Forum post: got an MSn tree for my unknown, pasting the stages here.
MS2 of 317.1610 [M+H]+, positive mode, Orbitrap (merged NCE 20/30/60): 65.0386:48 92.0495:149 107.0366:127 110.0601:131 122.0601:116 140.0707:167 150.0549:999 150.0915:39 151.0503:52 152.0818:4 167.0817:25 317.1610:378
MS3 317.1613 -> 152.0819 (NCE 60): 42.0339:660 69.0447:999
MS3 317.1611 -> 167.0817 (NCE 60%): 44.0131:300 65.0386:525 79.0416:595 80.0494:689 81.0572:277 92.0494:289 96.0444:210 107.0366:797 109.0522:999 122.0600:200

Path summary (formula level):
C16H21N4O3+ -(C9H11NO2)-> C7H10N3O+
C16H21N4O3+ -(C8H10N2O)-> C8H11N2O2+
FORMULA: C16H20N4O3
SMILES: COc1cncc(C(=O)NC2CCCC2Oc2cn[nH]c2)c1C
